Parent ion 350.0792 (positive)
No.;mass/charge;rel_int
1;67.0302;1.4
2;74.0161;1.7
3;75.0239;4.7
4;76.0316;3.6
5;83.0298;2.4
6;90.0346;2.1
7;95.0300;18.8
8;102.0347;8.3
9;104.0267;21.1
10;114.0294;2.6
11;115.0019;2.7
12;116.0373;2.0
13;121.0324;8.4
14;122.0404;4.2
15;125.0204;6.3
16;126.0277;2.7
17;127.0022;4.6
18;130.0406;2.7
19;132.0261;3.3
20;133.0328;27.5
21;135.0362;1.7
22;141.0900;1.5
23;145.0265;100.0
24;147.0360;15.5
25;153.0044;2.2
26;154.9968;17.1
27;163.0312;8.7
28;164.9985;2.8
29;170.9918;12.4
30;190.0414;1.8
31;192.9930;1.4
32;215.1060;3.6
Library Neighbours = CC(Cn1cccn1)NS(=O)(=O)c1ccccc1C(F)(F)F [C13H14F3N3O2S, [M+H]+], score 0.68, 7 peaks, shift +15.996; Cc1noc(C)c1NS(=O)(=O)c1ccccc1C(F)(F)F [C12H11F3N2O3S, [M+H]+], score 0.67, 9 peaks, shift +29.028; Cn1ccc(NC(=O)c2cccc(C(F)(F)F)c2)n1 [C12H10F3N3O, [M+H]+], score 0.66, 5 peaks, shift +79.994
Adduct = [M+H]+
Formula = C13H14F3N3O3S
Fragments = 145.0265 C7H4F3+
Smiles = CC(C)(C)c1nc(NS(=O)(=O)c2ccccc2C(F)(F)F)no1
Name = N-(5-tert-butyl-1,2,4-oxadiazol-3-yl)-2-(trifluoromethyl)benzene-1-sulfonamide
Instrument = Bruker timsTOF Pro 2
Collision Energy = 60 eV
Ccs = 168.4
